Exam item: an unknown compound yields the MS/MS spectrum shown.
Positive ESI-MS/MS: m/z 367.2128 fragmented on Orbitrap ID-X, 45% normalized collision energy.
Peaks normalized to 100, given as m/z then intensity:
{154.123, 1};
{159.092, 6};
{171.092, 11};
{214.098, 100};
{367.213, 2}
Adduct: [M+H]+
Neutral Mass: 366.2056
Precursor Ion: C21H27N4O2+
Formula: C21H26N4O2
Rdbe: 11
Smiles: COC1C2CC3CN(C(=O)NCc4cnc(C)n4-c4ccccc4)C1C3C2
